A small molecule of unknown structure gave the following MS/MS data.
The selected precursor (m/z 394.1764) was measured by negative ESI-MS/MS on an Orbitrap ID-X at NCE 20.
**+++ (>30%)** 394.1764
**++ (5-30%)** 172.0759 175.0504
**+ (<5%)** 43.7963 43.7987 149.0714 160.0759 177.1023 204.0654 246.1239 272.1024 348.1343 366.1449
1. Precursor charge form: [M-H]-
2. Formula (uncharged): C22H25N3O4
3. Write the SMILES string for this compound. CCOc1ccccc1C(=O)N1CCCC1C(=O)Nc1cccc(C(=O)NC)c1
